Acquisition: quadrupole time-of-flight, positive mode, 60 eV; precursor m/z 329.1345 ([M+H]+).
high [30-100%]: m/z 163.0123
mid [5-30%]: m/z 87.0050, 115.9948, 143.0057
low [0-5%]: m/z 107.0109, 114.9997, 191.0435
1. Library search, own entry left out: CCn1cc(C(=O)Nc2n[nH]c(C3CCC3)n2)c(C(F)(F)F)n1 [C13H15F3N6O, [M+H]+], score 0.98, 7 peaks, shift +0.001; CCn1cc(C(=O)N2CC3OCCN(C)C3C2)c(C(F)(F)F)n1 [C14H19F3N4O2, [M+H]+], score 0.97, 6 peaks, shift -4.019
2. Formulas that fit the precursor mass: C13H15F3N6O (+3.9 ppm), C18H17F5 (+6.6 ppm), C16H14F2N6 (+7.4 ppm), C12H23ClF2N4S (-8.5 ppm); 59 CHNOPSFCl formulas within 10 ppm
3. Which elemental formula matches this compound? C13H15F3N6O
4. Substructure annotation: amide; pyrazole; trifluoromethyl
5. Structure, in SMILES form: CCn1cc(C(=O)Nc2nnc(C)n2C2CC2)c(C(F)(F)F)n1
